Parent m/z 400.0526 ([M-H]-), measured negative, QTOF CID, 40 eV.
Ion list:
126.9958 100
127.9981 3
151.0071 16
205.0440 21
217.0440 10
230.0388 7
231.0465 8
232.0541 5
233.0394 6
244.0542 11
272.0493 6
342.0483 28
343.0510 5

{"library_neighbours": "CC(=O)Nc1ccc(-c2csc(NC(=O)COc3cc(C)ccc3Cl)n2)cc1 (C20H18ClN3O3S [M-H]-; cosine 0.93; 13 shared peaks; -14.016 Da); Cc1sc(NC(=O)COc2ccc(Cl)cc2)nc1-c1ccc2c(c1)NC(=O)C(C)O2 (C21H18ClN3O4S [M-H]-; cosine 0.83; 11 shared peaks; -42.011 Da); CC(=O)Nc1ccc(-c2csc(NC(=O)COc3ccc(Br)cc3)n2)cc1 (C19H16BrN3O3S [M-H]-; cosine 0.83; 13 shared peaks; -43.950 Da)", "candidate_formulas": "C19H16ClN3O3S (-0.5 ppm), C25H11N3OS (-6.0 ppm), C20H14F2NO4P (-7.4 ppm), C15H12N7O5P (-9.7 ppm); 209 CHNOPSFCl formulas within 10 ppm", "formula": "C19H16ClN3O3S", "smiles": "c1(-c2csc(NC(=O)COc3ccc(Cl)cc3)n2)ccc(NC(C)=O)cc1"}
